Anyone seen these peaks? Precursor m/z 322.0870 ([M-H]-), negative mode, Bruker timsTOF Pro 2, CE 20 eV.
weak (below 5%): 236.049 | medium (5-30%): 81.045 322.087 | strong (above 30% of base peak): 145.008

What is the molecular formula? C14H17N3O4S
What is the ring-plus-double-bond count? 8
Proposed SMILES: c1cc(NS(=O)(=O)c2ccn(C)n2)ccc1C(C)(C)C(=O)O
